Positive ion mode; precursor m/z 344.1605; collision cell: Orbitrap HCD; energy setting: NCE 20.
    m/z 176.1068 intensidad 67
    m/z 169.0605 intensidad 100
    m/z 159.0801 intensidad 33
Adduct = [M+H]+
Neutral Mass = 343.1532
Candidate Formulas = C18H21N3O4 (+0.1 ppm), C15H25ClF3NO2 (+1.8 ppm), C12H22N7O3P (+3.1 ppm), C11H18F5N7 (-3.4 ppm), C14H28F2NO2PS (-4.1 ppm); 26 CHNOPSFCl formulas within 5 ppm
Formula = C18H21N3O4
Precursor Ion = C18H22N3O4+
Smiles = O=C(NCc1cn(CCO)c(=O)[nH]c1=O)c1ccc2c(c1)CCCC2
